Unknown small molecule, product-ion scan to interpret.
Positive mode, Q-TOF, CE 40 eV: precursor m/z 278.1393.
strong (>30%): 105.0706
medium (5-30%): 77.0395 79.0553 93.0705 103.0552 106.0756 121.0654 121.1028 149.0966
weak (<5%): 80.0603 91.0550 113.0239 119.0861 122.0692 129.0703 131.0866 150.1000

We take [M+H]+, so the intact neutral weighs 278.1393 - 1.0073 = 277.1320 Da.
Searched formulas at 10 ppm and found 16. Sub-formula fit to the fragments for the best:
C15H19NO4 +2.2 ppm, 94%
C16H15N5 -2.6 ppm, 92%
C9H20N5O3P +5.9 ppm, 92%
C13H16FN5O -6.7 ppm, 92%
C15H20ClN3 -9.2 ppm, 92%
Equal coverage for C15H19NO4 and C16H15N5 in the MS/MS; the formula we report is C15H19NO4 (+2.2 ppm, RDBE 7).
Given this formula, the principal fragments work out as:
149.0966 C10H13O+, loss of C5H7NO3
121.1028 C9H13+, loss of C6H7NO4
121.0654 C8H9O+, loss of C7H11NO3
105.0706 C8H9+, loss of C7H11NO4
103.0552 C8H7+, loss of C7H13NO4
79.0553 C6H7+, loss of C9H13NO4
77.0395 C6H5+, loss of C9H15NO4; phenyl
Explained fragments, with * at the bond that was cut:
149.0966 *Cc1ccc(C)cc1OCC
105.0706 *Cc1ccc(C)cc1*
103.0552 *Cc1ccc(C)cc1*
The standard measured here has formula C15H19NO4 and structure CCOc1cc(C)ccc1CNC(=O)C1CC1C(=O)O.
